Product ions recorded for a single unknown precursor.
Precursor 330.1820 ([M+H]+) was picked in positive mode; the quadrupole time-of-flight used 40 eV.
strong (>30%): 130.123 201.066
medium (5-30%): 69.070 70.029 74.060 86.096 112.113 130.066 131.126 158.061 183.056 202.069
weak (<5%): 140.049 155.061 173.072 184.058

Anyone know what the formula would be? C18H23N3O3
SMILES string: CCCC1CN(C(=O)NCc2cc(=O)[nH]c3ccccc23)CCO1
